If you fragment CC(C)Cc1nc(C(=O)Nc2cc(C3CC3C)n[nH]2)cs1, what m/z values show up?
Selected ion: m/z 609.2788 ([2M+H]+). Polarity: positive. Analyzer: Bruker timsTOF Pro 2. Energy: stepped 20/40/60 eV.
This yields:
+++, 30-100%: 305.143 [C15H21N4OS+]. ++, 5-30%: 168.048 [C8H10NOS+] 287.134 [C15H19N4S+]. +, 0-5%: 169.043 [C7H9N2OS+].
Collision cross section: 272.5
